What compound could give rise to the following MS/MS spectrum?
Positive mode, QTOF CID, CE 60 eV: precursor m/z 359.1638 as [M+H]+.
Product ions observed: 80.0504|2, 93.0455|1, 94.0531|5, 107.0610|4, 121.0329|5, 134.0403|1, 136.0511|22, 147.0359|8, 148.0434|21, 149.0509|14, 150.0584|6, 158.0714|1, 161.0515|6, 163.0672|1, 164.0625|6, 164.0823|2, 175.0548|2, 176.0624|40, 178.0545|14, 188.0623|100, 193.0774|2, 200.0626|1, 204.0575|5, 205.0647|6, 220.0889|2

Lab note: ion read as [M+H]+, so M = 359.1638 - 1.0073 = 358.1565 Da.
Accurate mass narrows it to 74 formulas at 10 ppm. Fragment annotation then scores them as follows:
C18H23N4O2P +1.8 ppm, 96%
C17H22N6OS -3.0 ppm, 78%
C11H27ClN6O3S +3.2 ppm, 87%
C17H19FN6O2 +3.3 ppm, 100%
Best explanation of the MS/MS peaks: C17H19FN6O2 (+3.3 ppm, RDBE 11).
Fragment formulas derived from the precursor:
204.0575 C10H7FN3O+, loss of C7H13N3O
188.0623 C10H7FN3+, loss of C7H13N3O2
176.0624 C9H7FN3+, loss of C8H13N3O2
164.0625 C8H7FN3+, loss of C9H13N3O2
161.0515 C9H6FN2+, loss of C8H14N4O2
149.0509 C8H6FN2+, loss of C9H14N4O2
148.0434 C8H5FN2+, loss of C9H15N4O2
147.0359 C8H4FN2+, loss of C9H16N4O2
Correct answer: CCn1c(C2CC(OC)CN2c2ncnc3ccc(F)cc23)n[nH]c1=O with formula C17H19FN6O2
